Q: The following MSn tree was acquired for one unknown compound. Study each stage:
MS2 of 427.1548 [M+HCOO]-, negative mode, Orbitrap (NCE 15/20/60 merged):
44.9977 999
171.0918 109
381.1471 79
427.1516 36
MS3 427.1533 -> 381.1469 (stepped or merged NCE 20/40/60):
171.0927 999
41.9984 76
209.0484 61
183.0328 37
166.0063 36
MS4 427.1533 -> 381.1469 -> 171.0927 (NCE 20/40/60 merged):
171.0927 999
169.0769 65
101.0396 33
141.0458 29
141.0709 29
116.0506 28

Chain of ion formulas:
C22H24ClN4O3- -(CH2O2)-> C21H22ClN4O- -(C10H11ClN2O)-> C11H11N2-
Formula: C21H23ClN4O
Smiles: Cc1nn(CCNC(=O)NCc2ccc(Cl)cc2)c(C)c1-c1ccccc1
